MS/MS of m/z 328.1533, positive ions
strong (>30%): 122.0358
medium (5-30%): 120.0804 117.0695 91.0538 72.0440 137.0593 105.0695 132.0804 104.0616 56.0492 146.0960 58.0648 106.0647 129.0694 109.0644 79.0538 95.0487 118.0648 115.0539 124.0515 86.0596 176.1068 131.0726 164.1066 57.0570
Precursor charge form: [M+H]+. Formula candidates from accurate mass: C9H23Cl2N9 (+2.1 ppm), C19H21NO4 (-3.2 ppm), C12H26NO7P (+4.1 ppm); 19 CHNOPSFCl formulas within 5 ppm. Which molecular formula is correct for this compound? C19H21NO4. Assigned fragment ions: 137.0593 C8H9O2+; 132.0804 C9H10N+; 122.0358 C7H6O2+; 120.0804 C8H10N+; 117.0695 C9H9+; 105.0695 C8H9+; 91.0538 C7H7+; 72.0440 C3H6NO+. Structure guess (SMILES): COc1ccccc1OCC(=O)N1CCOC(c2ccccc2)C1. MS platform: Orbitrap ID-X. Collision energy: 60% (normalized).
